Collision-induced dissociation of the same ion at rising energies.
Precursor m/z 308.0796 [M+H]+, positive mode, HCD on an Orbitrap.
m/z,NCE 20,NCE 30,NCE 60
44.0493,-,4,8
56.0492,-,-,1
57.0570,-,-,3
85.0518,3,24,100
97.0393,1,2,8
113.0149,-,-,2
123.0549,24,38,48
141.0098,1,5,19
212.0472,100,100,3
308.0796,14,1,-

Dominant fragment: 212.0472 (C10H11ClNO2+) at low energy, 85.0518 (C4H7NO+) at high energy.
1. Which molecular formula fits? C14H14ClN3O3
2. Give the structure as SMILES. O=C(COc1ccc(Cl)cc1)NCCn1ncccc1=O
